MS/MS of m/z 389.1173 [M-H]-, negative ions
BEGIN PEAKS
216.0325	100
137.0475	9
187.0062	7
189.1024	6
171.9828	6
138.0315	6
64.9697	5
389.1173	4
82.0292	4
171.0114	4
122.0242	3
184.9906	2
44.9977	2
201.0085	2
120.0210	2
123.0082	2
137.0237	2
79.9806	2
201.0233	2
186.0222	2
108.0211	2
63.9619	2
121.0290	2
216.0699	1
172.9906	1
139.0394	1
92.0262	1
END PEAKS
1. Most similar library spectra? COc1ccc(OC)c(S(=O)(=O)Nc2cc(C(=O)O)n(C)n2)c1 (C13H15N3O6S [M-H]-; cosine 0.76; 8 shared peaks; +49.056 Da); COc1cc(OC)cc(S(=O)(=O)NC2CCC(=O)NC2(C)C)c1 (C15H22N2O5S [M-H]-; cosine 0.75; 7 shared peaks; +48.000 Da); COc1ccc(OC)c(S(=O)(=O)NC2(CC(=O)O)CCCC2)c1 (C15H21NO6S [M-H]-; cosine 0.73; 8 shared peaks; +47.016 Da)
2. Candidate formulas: C17H24F2N2O2S2 (-0.4 ppm), C19H22N2O5S (-0.9 ppm), C17H16F2N6O3 (-1.6 ppm), C20H18N6OS (-4.4 ppm); 74 CHNOPSFCl formulas within 5 ppm
3. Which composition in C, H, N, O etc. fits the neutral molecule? C19H22N2O5S
4. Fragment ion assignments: 216.0325 C8H10NO4S-; 189.1024 C11H13N2O-; 187.0062 C7H7O4S-; 171.0114 C7H7O3S-; 82.0292 C4H4NO-; 64.9697 HO2S-
5. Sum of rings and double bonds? 10
6. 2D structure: COc1ccc(OC)c(S(=O)(=O)NCC2CC(=O)N(c3ccccc3)C2)c1
7. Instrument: Orbitrap ID-X
8. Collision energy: NCE 45%
